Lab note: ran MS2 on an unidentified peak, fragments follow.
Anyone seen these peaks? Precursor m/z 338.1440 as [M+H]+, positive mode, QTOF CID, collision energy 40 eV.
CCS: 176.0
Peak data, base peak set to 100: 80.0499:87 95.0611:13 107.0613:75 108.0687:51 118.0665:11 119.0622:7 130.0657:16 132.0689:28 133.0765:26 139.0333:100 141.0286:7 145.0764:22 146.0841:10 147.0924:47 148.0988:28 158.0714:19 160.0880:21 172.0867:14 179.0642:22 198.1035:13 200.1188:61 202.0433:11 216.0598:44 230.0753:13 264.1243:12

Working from [M+H]+: M = 338.1440 - 1.0073 = 337.1367 Da.
10 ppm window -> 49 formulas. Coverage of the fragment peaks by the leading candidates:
C18H19N5S +1.8 ppm, 98%
C17H21ClFN3O +3.0 ppm, 99%
C17H24ClN3S -3.6 ppm, 99%
Coverage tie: C18H19N5S and C17H24ClN3S. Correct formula C18H19N5S, mass error +1.8 ppm, RDBE 12.
So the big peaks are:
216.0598 C11H10N3S+, loss of C7H10N2
200.1188 C12H14N3+, loss of C6H6N2S
172.0867 C10H10N3+, loss of C8H10N2S
160.0880 C9H10N3+, loss of C9H10N2S
158.0714 C9H8N3+, loss of C9H12N2S
139.0333 C6H7N2S+, loss of C12H13N3
108.0687 C6H8N2+, loss of C12H12N3S
107.0613 C6H7N2+, loss of C12H13N3S
80.0499 C5H6N+, loss of C13H14N4S
Match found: C18H19N5S / C=CCn1c(SCc2ccnc(N)c2)nnc1-c1ccccc1C
